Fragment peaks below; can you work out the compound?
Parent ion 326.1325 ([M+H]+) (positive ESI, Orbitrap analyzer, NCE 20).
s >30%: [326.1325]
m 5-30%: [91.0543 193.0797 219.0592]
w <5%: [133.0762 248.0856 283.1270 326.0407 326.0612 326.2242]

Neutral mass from [M+H]+: 326.1325 - 1.0073 = 325.1252 Da.
Note: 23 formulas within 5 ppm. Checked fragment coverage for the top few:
C13H22F2NO4P -0.7 ppm, 98%
C18H19N3OS +1.0 ppm, 100%
C10H15N9O4 +1.6 ppm, 100%
C8H17F2N9OS +2.3 ppm, 100%
C15H20FN3O2S -2.5 ppm, 100%
Fragment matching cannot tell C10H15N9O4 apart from C18H19N3OS; the correct formula is C18H19N3OS (+1.0 ppm, RDBE 11).
Explaining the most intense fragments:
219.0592 C11H11N2OS+, loss of C7H9N
193.0797 C10H13N2S+, loss of C8H7NO
91.0543 C7H7+, loss of C11H13N3OS; benzyl/tropylium
Structural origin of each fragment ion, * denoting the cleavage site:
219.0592 *C(=O)c1sc(-n2cccc2)nc1C(C)C
193.0797 *c1sc(-n2cccc2)nc1C(C)C
91.0543 *Cc1ccccc1
This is N-BENZYL-4-(PROPAN-2-YL)-2-(1H-PYRROL-1-YL)-1,3-THIAZOLE-5-CARBOXAMIDE (C18H19N3OS): CC(C)c1nc(-n2cccc2)sc1C(=O)NCc1ccccc1
